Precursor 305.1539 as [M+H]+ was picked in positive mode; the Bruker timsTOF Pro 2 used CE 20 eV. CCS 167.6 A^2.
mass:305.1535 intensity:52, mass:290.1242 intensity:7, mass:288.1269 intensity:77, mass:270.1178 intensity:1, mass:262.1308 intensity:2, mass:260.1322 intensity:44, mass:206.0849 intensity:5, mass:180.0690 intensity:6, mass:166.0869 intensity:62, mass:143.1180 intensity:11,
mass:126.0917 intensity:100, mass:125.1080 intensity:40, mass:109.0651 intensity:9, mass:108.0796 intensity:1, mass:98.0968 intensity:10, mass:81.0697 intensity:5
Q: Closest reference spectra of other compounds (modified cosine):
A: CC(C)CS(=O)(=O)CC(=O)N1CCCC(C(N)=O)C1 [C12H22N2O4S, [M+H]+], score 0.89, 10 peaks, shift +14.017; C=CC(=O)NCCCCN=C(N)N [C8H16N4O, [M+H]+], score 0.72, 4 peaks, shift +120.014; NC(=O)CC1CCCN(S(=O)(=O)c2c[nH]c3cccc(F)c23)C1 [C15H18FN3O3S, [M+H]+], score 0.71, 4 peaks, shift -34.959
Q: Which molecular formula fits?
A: C13H24N2O4S
Q: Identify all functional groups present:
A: amide; sulfone; piperidine
Q: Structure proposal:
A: CC(C)CS(=O)(=O)CC(=O)N1CC(C(N)=O)CCC1C
